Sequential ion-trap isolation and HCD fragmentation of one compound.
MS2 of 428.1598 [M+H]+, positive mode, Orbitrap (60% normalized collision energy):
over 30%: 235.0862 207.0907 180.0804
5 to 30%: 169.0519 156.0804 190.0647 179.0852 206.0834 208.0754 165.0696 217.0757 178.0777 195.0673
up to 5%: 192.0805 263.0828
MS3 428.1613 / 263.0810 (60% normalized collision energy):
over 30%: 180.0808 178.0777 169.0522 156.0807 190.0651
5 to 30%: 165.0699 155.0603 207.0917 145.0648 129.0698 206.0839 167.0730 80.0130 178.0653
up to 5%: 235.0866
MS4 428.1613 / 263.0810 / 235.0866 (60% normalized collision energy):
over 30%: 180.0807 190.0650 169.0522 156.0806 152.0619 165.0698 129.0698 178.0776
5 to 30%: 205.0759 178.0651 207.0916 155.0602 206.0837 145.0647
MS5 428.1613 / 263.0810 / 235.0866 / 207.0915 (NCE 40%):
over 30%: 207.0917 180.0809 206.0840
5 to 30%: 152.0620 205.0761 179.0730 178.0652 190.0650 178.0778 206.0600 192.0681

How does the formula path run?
C25H22N3O4+, minus C9H11NO2 gives C16H11N2O2+, minus CO gives C15H11N2O+, minus CO gives C14H11N2+
Question: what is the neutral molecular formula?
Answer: C25H21N3O4
Question: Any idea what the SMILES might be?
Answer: c1cc2ccccc2cc1-c1ccc(=O)n(CC(=O)NC(Cc2ccccc2)C(=O)O)n1
